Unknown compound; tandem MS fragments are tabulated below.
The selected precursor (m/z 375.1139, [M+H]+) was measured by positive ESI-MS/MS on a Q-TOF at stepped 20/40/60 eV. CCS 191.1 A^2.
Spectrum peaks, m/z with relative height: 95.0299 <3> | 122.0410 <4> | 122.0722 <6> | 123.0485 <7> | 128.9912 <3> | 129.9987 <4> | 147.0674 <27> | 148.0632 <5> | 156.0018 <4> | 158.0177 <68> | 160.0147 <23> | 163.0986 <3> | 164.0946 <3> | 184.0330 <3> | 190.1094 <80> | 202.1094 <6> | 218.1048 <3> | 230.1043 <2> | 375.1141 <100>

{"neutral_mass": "374.1058", "precursor_ion": "C17H17ClFN6O+", "fragments": "184.0330 C9H8ClFN+, 158.0177 C7H6ClFN+, 156.0018 C7H4ClFN+, 129.9987 C6H4ClF+, 123.0485 C7H6FN+, 122.0410 C7H5FN+", "formula": "C17H16ClFN6O", "rdbe": "12", "groups": "lactam; benzene ring; pyrazole; pyrimidine; aryl fluoride; aryl chloride", "smiles": "Cc1nc(NC2CCN(c3ccc(F)c(Cl)c3)C2=O)c2cnn(C)c2n1", "name": "1-(3-chloro-4-fluorophenyl)-3-({1,6-dimethyl-1H-pyrazolo[3,4-d]pyrimidin-4-yl}amino)pyrrolidin-2-one"}
